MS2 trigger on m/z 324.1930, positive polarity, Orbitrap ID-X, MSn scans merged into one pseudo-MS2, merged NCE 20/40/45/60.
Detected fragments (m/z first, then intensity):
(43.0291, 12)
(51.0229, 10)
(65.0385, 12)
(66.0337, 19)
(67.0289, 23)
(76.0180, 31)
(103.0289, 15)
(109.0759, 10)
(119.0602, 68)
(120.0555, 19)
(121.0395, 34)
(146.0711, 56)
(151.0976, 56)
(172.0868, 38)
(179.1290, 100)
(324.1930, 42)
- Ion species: [M+H]+
- How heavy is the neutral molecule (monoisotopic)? 323.1858
- Report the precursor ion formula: C17H22N7+
- Write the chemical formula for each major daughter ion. 179.1290 C9H15N4+, 172.0868 C10H10N3+, 151.0976 C7H11N4+, 146.0711 C8H8N3+, 119.0602 C7H7N2+
- Fragment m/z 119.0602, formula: C7H7N2+
- The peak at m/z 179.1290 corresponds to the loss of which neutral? C8H7N3
- Which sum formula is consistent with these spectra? C17H21N7
- What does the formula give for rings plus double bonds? 11
- Annotated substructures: nitrile, pyridine, piperazine, pyrimidine
- Proposed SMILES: n1ccc(C#N)cc1N1CCN(c2nc(C)cc(NCC)n2)CC1
